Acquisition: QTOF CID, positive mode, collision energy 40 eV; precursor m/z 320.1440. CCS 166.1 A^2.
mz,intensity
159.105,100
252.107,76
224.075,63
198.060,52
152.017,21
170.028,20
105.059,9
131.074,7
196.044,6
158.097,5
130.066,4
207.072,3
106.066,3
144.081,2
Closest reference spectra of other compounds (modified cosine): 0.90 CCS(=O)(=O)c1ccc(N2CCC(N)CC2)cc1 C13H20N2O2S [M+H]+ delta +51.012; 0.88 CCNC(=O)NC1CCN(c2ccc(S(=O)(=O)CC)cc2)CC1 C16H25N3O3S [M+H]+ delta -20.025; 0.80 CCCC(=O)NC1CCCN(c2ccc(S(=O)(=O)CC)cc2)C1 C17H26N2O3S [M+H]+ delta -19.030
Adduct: [M+H]+
From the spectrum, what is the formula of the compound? C16H21N3O2S
Determine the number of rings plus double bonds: 8
Connectivity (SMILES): CCS(=O)(=O)c1ccc(N2CCC(n3ccnc3)CC2)cc1
